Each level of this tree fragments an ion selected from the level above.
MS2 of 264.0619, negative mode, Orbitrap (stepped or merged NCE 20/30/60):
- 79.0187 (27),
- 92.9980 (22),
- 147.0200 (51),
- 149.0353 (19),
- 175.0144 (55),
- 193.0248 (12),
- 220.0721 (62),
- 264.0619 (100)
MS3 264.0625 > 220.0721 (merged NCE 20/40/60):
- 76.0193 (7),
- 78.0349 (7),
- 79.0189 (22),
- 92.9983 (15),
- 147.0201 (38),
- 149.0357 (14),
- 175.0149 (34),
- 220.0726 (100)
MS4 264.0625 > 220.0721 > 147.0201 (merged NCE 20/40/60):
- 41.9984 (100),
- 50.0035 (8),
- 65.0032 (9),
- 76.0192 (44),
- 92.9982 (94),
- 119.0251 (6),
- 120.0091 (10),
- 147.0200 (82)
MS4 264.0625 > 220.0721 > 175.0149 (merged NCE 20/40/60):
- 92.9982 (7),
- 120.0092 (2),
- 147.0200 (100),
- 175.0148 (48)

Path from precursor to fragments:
C11H10N3O5- -(CO2)-> C10H10N3O3- -(C3H7NO)-> C7H3N2O2-
C11H10N3O5- -(CO2)-> C10H10N3O3- -(C2H7N)-> C8H3N2O3-
- Fragmented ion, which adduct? [M-H]-
- Which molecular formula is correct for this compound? C11H11N3O5
- Translate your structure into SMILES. Cc1oc2nc[nH]c(=O)c2c1C(=O)NC(C)C(=O)O
